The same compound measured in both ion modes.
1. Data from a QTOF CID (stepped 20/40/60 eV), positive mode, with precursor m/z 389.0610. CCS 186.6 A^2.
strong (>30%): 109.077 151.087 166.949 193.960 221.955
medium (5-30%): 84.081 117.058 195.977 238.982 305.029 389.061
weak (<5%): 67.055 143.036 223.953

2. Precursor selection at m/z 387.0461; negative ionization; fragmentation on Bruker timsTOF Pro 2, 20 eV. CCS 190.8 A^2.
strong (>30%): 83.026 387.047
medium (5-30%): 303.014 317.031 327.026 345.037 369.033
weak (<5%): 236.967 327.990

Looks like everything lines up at 388.0537 from 389.0610 as [M+H]+, 388.0534 from 387.0461 as [M-H]- neutral.
formula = C17H17BrN4O2
fragments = from the [M-H]- precursor, 369.033 C17H14BrN4O-, 345.037 C15H14BrN4O-, 327.026 C15H12BrN4-, 303.014 C14H12BrN2O-, 83.026 C3H3N2O-
smiles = Cc1nc(C2(NC(=O)c3cc4ccc(Br)cc4[nH]3)CCCC2)no1
name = 6-bromo-N-[1-(5-methyl-1,2,4-oxadiazol-3-yl)cyclopentyl]-1H-indole-2-carboxamide
